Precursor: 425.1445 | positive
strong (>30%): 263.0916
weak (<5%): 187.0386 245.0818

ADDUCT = [M+H]+
NEUTRAL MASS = 424.1369
CANDIDATE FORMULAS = C20H24O10 (+0.7 ppm), C18H24ClF3N2O4 (-1.1 ppm), C20H23F2N2O4P (+2.1 ppm), C20H26FN2O3PS (-3.2 ppm); 114 CHNOPSFCl formulas within 5 ppm
FORMULA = C20H24O10
FRAGMENTS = 263.0916 C14H15O5+
RDBE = 9
CLASS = Coumarins and derivatives / Coumarin glycosides
NP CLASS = Shikimates and Phenylpropanoids; Coumarins
SMILES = CC(C)(O)C1Cc2cc3ccc(=O)oc3c(OC3OC(CO)C(O)C(O)C3O)c2O1
NAME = Rutarin
MAIN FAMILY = Rutaceae
INSTRUMENT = Orbitrap ID-X
COLLISION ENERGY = 20% (normalized)
